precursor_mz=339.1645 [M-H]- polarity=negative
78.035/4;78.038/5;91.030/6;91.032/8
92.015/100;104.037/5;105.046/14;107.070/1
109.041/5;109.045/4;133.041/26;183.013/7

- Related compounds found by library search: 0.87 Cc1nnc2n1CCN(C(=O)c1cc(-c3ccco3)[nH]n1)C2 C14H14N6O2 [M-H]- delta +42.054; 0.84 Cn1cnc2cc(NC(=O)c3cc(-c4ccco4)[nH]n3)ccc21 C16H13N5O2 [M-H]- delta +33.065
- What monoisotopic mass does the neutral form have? 340.1711
- Possible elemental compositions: C13H23F3N4O3 (-1.3 ppm), C16H22F2N4O2 (+2.0 ppm), C19H21FN4O (+5.4 ppm), C14H21F5N4 (+9.2 ppm); 44 CHNOPSFCl formulas within 10 ppm
- Formula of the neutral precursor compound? C16H22F2N4O2
- Annotate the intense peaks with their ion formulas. 105.046 C6H5N2-, 92.015 C5H2NO-, 91.030 C5H3N2-
- Annotation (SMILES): O=C(Nc1cccc(OCC(F)F)n1)NC1CCN(C2CC2)CC1
- Instrument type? Bruker timsTOF Pro 2
- CE: 60 eV
- CCS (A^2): 189.7
